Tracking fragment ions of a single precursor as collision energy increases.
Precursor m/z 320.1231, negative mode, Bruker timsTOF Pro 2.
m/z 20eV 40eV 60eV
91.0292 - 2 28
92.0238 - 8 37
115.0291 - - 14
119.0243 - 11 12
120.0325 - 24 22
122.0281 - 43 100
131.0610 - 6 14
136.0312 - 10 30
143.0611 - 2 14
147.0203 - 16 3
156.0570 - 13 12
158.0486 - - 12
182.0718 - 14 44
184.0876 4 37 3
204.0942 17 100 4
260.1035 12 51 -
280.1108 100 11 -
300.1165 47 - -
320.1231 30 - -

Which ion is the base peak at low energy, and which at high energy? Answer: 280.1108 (C13H15FN3O3-) and 122.0281 (C6H3FN2-), respectively.
adduct: [M-H]-
formula: C13H18F3N3O3
smiles: c1cnc(CN2CCCC2(COC)C(=O)O)n1CC(F)(F)F
